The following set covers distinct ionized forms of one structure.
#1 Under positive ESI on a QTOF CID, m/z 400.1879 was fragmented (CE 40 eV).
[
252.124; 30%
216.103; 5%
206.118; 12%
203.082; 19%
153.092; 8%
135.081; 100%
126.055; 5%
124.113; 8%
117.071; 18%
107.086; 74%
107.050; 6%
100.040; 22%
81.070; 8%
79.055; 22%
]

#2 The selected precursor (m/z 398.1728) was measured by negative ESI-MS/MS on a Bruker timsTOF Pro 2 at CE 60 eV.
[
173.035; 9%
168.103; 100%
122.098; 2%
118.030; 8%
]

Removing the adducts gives 399.1806 from 400.1879 as [M+H]+; 399.1801 from 398.1728 as [M-H]-.
Q: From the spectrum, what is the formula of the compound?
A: C21H25N3O5
Q: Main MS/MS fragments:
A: from the [M+H]+ precursor, 203.082 C11H11N2O2+; 135.081 C9H11O+; 107.086 C8H11+; 100.040 C4H6NO2+; 79.055 C6H7+
Q: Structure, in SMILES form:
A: COc1ccc(-c2noc(CCC(=O)N3C(C(=O)O)CC4CCCCC43)n2)cc1
